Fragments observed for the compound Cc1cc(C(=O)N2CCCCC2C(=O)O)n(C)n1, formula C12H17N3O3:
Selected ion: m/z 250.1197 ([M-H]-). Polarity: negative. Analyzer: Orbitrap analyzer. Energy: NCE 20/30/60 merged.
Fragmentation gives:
Dominant, > 30 %:
54.0344 [C3H4N-]; 95.0611 [C5H7N2-]; 110.0608 [C6H8NO-]; 206.1294 [C11H16N3O-]; 250.1193 [C12H16N3O3-]
Minor, ≤ 5 %:
81.0454 [C4H5N2-]; 108.0450 [C6H6NO-]; 139.0509
